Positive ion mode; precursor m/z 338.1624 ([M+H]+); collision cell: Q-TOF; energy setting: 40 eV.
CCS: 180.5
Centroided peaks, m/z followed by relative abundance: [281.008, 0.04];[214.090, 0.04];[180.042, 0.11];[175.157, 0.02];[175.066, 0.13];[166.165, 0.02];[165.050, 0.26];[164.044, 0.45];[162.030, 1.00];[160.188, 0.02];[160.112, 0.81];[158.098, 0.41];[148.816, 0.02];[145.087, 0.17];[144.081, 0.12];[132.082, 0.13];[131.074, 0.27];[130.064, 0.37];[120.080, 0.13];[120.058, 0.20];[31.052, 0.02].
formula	C18H19N5O2
groups	amide; aniline nitrogen; benzene ring; pyridine
smiles	CN1CC(CNC(=O)c2cccn3c(=O)[nH]nc23)Cc2ccccc21
